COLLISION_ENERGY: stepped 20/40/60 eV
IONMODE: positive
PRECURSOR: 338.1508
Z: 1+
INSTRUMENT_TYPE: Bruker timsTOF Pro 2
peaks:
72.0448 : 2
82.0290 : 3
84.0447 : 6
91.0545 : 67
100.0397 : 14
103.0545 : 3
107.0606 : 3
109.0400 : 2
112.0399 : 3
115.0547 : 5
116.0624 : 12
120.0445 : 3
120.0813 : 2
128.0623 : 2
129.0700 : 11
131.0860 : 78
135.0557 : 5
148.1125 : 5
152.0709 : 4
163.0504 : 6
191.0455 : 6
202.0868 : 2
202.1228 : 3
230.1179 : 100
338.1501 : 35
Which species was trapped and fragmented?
[M+H]+
Deduce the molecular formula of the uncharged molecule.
C19H19N3O3
Q: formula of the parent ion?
C19H20N3O3+
Anything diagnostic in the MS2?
91.0545 = benzyl/tropylium
rdbe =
12
Output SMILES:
O=C(CCc1nc(-c2ccoc2)no1)N1CCC(c2ccccc2)C1
What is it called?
3-[3-(furan-3-yl)-1,2,4-oxadiazol-5-yl]-1-(3-phenylpyrrolidin-1-yl)propan-1-one
